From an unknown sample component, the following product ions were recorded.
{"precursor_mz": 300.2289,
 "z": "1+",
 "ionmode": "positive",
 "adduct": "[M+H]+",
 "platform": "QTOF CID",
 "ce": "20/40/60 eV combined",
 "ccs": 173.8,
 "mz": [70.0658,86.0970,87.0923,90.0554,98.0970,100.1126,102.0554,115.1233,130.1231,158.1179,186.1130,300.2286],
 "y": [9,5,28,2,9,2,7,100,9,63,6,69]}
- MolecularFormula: C15H29N3O3
- Candidate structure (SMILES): COCC(=O)NC(CC(C)C)C(=O)N1CCC(N(C)C)C1
- So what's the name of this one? N-[(2S)-1-[3-(dimethylamino)pyrrolidin-1-yl]-4-methyl-1-oxopentan-2-yl]-2-methoxyacetamide
